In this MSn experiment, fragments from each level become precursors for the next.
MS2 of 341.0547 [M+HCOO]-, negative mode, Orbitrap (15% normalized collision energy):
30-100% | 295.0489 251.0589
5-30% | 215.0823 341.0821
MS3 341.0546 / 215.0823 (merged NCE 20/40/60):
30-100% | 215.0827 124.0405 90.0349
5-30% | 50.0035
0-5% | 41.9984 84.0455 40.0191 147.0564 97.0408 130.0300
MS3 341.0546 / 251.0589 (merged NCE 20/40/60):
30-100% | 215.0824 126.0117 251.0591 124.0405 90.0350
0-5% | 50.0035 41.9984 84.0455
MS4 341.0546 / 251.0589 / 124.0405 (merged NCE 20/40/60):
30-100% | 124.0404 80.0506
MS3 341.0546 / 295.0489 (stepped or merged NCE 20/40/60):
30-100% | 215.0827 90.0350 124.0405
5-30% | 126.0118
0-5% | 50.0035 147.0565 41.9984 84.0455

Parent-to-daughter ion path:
C14H14ClN2O6-, minus C2H3ClO4 gives C12H11N2O2-
C14H14ClN2O6-, minus C2H2O4 gives C12H12ClN2O2-, minus C6H6ClN gives C6H6NO2-
C14H14ClN2O6-, minus CH2O2 gives C13H12ClN2O4-
{"formula": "C13H13ClN2O4", "smiles": "C(=O)(CNC(=O)C1CC1)Nc1ccc(Cl)c(C(=O)O)c1"}
